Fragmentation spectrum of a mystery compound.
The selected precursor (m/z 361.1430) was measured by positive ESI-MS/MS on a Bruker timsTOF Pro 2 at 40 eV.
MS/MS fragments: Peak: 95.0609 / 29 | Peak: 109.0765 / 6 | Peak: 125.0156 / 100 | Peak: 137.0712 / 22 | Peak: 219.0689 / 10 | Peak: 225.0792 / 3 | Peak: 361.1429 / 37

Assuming [M+H]+, subtracting the adduct gives 361.1430 - 1.0073 = 360.1357 Da for the neutral.
Of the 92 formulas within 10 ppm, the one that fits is C18H21ClN4O2 (+1.2 ppm, RDBE 10).
Observed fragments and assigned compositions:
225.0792 C11H14ClN2O+, loss of C7H8N2O
219.0689 C12H12ClN2+, loss of C6H10N2O2
137.0712 C7H9N2O+, loss of C11H13ClN2O
125.0156 C7H6Cl+, loss of C11H16N4O2; chlorobenzyl
109.0765 C6H9N2+, loss of C12H13ClN2O2
95.0609 C5H7N2+, loss of C13H15ClN2O2
Give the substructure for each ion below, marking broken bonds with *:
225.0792 *N1CCN(Cc2ccc(Cl)cc2)C(=O)C1
137.0712 *C(=O)CCc1cncn1C
125.0156 *Cc1ccc(Cl)cc1
109.0765 *CCc1cncn1C
In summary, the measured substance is Cn1cncc1CCC(=O)N1CCN(Cc2ccc(Cl)cc2)C(=O)C1, of composition C18H21ClN4O2.
